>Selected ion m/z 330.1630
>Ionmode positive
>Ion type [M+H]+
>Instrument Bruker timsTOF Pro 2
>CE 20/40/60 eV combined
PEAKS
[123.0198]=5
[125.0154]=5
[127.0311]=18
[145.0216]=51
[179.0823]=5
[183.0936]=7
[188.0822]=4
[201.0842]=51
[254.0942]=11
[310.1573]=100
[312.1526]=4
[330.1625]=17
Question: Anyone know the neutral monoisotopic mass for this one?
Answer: 329.1551
Question: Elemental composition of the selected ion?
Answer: C15H22F2N3O3+
Question: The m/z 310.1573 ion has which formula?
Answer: C15H21FN3O3+
Question: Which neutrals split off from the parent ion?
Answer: FH (hydrogen fluoride) to 310.1573
Question: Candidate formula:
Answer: C15H21F2N3O3
Question: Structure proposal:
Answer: CC(C)Cn1cc(C(F)F)c(C(=O)N2CCCC(C(=O)O)C2)n1
